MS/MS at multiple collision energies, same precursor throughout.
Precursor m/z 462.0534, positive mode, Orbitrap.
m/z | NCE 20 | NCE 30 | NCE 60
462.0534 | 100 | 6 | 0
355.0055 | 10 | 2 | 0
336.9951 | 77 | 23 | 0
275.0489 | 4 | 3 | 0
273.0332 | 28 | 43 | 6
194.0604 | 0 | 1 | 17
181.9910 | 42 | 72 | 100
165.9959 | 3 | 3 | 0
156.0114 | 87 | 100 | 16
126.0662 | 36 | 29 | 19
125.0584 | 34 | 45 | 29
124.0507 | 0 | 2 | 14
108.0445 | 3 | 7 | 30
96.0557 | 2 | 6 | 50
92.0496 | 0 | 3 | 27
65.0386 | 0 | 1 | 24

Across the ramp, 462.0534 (C18H16N5O6S2+) is the base peak at the low end and 181.9910 (C7H4NO3S+) at the high end.
Adduct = [M+H]+
Fragments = 336.9951 C13H9N2O5S2+, 273.0332 C13H9N2O3S+, 181.9910 C7H4NO3S+, 156.0114 C6H6NO2S+, 126.0662 C5H8N3O+, 125.0584 C5H7N3O+, 124.0507 C5H6N3O+, 96.0557 C4H6N3+
Formula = C18H15N5O6S2
Class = Benzenesulfonamides
Smiles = COc1nccnc1NS(=O)(=O)c1ccc(NC(=O)C=Cc2ccc([N+](=O)[O-])s2)cc1
Name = Necrosulfonamide
